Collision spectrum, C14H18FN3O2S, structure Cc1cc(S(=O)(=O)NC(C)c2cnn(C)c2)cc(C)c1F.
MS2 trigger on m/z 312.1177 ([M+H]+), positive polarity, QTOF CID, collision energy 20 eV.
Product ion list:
#m/e	Height
83.061	14
109.077	100
123.061	3
187.023	27
230.065	20
312.118	61
CCS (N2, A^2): 178.7
